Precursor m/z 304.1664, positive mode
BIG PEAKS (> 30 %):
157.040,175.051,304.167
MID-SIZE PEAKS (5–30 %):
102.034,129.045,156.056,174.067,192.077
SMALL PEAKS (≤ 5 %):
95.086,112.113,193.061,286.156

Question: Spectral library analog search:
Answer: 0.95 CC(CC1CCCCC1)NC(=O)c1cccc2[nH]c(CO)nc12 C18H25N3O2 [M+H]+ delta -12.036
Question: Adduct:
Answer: [M+H]+
Question: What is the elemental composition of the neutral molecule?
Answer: C16H21N3O3
Question: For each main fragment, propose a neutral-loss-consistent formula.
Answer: 286.156 C16H20N3O2+, 192.077 C9H10N3O2+, 175.051 C9H7N2O2+, 174.067 C9H8N3O+, 157.040 C9H5N2O+, 156.056 C9H6N3+, 129.045 C8H5N2+, 102.034 C7H4N+
Question: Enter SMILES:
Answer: O=C(NC1CCC(CO)CC1)c1cccc2[nH]c(CO)nc12
Question: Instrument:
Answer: Bruker timsTOF Pro 2
Question: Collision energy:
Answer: stepped 20/40/60 eV
